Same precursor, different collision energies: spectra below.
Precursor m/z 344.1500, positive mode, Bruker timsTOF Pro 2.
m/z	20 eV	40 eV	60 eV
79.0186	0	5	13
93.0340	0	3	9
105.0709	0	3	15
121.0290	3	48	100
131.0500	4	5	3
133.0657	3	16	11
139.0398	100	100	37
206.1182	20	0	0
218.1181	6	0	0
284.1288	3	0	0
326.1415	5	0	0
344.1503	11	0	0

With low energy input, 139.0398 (C7H7O3+) is the prominent product ion; with high energy input, 121.0290 (C7H5O2+) is.
{"adduct": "[M+H]+", "fragments": "206.1182 C12H16NO2+, 139.0398 C7H7O3+, 133.0657 C9H9O+, 121.0290 C7H5O2+, 105.0709 C8H9+, 79.0186 C5H3O+", "formula": "C19H21NO5", "smiles": "C(C(=O)N(C)Cc1cc(C(=O)O)c(C)o1)C1CCOc2ccccc21", "name": "5-{[2-(3,4-dihydro-2H-1-benzopyran-4-yl)-N-methylacetamido]methyl}-2-methylfuran-3-carboxylic acid"}
